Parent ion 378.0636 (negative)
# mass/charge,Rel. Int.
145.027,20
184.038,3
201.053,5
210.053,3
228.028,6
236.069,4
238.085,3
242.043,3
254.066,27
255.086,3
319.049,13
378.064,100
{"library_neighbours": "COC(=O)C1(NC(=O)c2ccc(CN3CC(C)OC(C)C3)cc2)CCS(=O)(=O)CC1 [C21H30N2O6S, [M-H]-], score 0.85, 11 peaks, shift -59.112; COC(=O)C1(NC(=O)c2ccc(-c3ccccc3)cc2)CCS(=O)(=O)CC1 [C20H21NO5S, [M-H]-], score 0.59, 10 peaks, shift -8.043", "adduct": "[M-H]-", "formula": "C15H16F3NO5S", "smiles": "COC(=O)C1(NC(=O)c2ccc(C(F)(F)F)cc2)CCS(=O)(=O)CC1", "instrument": "Bruker timsTOF Pro 2", "collision_energy": "20/40/60 eV combined", "ccs": "181.3"}
